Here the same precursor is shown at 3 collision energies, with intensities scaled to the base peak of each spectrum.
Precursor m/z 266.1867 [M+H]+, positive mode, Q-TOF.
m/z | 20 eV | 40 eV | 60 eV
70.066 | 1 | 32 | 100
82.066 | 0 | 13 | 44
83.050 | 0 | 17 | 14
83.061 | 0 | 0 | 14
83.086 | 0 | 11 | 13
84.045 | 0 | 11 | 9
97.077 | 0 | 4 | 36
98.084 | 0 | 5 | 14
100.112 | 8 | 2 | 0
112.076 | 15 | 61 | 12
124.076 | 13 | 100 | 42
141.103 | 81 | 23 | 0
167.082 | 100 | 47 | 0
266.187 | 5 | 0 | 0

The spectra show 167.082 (C8H11N2O2+) as the strongest signal at low energy, with 70.066 (C4H8N+) taking its place at high energy.
Formula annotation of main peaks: 167.082 C8H11N2O2+, 141.103 C7H13N2O+, 124.076 C7H10NO+, 112.076 C6H10NO+, 98.084 C5H10N2+, 97.077 C5H9N2+, 84.045 C4H6NO+, 83.086 C6H11+
Neutral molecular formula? C14H23N3O2
Predicted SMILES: Cc1nc(CCNC(=O)NC2CCCCC2)c(C)o1
